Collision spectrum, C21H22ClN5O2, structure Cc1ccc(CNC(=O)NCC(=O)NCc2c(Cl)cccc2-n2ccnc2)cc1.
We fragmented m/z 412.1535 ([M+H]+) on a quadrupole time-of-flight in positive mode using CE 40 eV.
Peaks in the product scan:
(105.071, 32%)
(156.069, 24%)
(164.027, 10%)
(191.038, 62%)
(208.064, 100%)
(247.075, 17%)
(265.086, 91%)
(291.065, 30%)
CCS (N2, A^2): 189.7
